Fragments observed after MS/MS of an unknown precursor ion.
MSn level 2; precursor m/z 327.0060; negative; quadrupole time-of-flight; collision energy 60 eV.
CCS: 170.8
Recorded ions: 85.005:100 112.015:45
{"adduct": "[M-H]-", "neutral_mass": "328.0130", "precursor_ion": "C12H9Cl2N4O3-", "fragments": "112.015 C3H2N3O2-", "formula": "C12H10Cl2N4O3", "rdbe": "9", "groups": "amide; nitro; benzene ring; pyrazole; aryl chloride", "smiles": "O=C(NCCc1cccc(Cl)c1Cl)c1n[nH]cc1[N+](=O)[O-]"}
